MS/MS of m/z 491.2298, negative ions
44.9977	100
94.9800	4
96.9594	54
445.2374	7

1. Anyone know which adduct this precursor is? [M+HCOO]-
2. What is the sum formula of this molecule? C26H30N4O3
3. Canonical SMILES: COc1ccc(CCNC(=O)C2CCN(c3ccc(-c4ccccc4)nn3)CC2)cc1OC
4. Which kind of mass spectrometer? Orbitrap ID-X
5. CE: NCE 15
